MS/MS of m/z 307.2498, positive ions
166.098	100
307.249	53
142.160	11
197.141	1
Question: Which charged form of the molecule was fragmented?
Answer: [M+H]+
Question: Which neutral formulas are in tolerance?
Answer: C17H30N4O (+1.8 ppm), C15H35N2O2P (-3.6 ppm), C16H34O5 (+6.2 ppm), C14H34N4OS (-9.2 ppm); 7 CHNOPSFCl formulas within 10 ppm
Question: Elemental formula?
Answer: C17H30N4O
Question: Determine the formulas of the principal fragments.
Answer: 166.098 C8H12N3O+; 142.160 C9H20N+
Question: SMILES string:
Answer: CCC1CCC(N(C)C(=O)Nc2c(C)nn(CC)c2C)CC1
Question: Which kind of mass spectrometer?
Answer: Bruker timsTOF Pro 2
Question: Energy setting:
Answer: 20 eV
Question: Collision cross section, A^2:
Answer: 186.3
